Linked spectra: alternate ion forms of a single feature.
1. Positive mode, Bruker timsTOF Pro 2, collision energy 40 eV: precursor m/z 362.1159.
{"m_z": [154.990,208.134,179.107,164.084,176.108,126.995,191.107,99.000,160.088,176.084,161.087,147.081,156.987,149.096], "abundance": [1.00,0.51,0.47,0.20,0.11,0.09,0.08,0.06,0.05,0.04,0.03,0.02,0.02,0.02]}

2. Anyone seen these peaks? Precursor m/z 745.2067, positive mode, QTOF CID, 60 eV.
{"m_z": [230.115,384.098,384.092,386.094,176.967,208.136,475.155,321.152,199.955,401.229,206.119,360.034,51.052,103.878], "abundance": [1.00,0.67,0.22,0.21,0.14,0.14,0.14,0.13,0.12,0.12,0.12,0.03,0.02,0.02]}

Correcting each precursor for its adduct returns 361.1086 from 362.1159 as [M+H]+, 361.1087 from 745.2067 as [2M+Na]+.
Question: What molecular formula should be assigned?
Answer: C19H20ClNO4
Question: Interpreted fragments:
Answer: from the [2M+Na]+ precursor, 230.115 C12H17NNaO2+; 206.119 C12H16NO2+
Question: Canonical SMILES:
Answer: COc1cc2c(cc1OC)CCN(C(=O)c1cc(Cl)ccc1O)CC2
